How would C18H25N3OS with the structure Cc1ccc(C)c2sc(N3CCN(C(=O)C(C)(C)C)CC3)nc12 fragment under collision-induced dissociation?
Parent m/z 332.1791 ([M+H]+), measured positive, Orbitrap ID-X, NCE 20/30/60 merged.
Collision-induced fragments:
332.1789, 999
248.1215, 158
246.1058, 29
205.0792, 60
70.0647, 20
57.0696, 801
41.0384, 26
